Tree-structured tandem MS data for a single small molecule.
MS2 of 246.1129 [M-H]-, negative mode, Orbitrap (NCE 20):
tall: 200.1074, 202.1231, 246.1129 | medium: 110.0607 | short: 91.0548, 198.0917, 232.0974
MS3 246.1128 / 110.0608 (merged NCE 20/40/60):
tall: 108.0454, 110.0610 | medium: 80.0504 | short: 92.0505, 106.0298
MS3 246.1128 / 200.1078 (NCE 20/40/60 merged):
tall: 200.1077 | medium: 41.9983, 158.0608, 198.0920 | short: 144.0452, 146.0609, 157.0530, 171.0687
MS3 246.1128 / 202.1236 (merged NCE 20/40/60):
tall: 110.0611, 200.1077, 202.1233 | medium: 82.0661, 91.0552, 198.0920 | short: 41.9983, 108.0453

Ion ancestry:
C14H16NO3-, minus C8H8O2 gives C6H8NO-
C14H16NO3-, minus CH2O2 gives C13H14NO-
C14H16NO3-, minus CO2 gives C13H16NO-
FORMULA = C14H17NO3
SMILES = Cc1ccc(C(=O)N2CCCCC2C(=O)O)cc1
NAME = 1-(4-METHYLBENZOYL)PIPERIDINE-2-CARBOXYLIC ACID
